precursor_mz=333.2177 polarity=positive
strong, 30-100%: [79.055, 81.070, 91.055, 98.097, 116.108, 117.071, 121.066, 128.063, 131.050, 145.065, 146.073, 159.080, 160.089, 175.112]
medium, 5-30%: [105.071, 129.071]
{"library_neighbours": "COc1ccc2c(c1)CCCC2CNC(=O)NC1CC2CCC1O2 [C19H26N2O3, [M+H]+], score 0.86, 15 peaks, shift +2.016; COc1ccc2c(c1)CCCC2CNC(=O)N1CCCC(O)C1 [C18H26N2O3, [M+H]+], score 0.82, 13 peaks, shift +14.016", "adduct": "[M+H]+", "candidate_formulas": "C19H28N2O3 (+1.3 ppm), C17H33O4P (-3.7 ppm), C13H29N6O2P (+4.4 ppm), C19H28F4 (-6.9 ppm); 18 CHNOPSFCl formulas within 10 ppm", "formula": "C19H28N2O3", "fragments": "160.089 C11H12O+; 146.073 C10H10O+; 145.065 C10H9O+", "diagnostic_ions": "91.055 = benzyl/tropylium", "name": "3-(hydroxymethyl)-N-[(6-methoxy-1,2,3,4-tetrahydronaphthalen-1-yl)methyl]piperidine-1-carboxamide", "smiles": "COc1ccc2c(c1)CCCC2CNC(=O)N1CCCC(CO)C1", "instrument": "Bruker timsTOF Pro 2", "collision_energy": "60 eV", "ccs": "175.3"}
